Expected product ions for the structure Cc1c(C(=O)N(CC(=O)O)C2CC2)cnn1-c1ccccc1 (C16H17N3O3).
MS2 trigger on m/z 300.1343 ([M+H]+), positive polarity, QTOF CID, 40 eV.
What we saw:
strong (>30%): 185.072 [C11H9N2O+] 118.066
medium (5-30%): 159.092 [C10H11N2+] 130.066 77.039 [C6H5+] 157.076 [C10H9N2+] 203.082 158.084 [C10H10N2+] 70.066 [C4H8N+]
weak (<5%): 114.056 [C5H8NO2+] 158.061 117.057 300.136 [C16H18N3O3+] 116.050 156.070 [C10H8N2+] 145.052
Collision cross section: 170.8
